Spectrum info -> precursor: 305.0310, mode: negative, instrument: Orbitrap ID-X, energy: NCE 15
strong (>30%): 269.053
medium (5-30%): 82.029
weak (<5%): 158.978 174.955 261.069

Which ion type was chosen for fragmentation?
[M+Cl]-
What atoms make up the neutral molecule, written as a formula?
C12H9F3N2O2
Formula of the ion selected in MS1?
C12H9ClF3N2O2-
Label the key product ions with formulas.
269.053 C12H8F3N2O2-; 82.029 C4H4NO-
How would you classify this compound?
Benzene and substituted derivatives / Anilides
Common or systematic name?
leflunomide
SMILES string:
Cc1oncc1C(=O)Nc1ccc(C(F)(F)F)cc1
